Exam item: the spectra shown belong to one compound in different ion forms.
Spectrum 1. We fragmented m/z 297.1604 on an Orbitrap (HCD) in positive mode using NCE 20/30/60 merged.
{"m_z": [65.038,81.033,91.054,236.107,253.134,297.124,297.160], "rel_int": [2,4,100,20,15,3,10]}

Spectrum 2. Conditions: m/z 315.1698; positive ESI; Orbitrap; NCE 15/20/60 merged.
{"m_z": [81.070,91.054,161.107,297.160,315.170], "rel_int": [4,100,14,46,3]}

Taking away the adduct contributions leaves 314.1637 from 297.1604 as [M+H-H2O]+; 314.1625 from 315.1698 as [M+H]+.
{"formula": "C18H22N2O3", "fragments": "from the [M+H-H2O]+ precursor, 253.134 C16H17N2O+, 236.107 C16H14NO+, 91.054 C7H7+, 81.033 C5H5O+", "smiles": "N#CCCN(Cc1ccccc1)C(=O)C1CCCCC1C(=O)O"}
